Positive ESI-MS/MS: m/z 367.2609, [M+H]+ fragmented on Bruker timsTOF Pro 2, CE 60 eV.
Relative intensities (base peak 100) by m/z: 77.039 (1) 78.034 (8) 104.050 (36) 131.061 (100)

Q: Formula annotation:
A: C21H30N6
Q: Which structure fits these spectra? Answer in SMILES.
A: CCN1CCCC(CN(C)Cc2cnn3ccccc23)C1c1cnn(C)c1
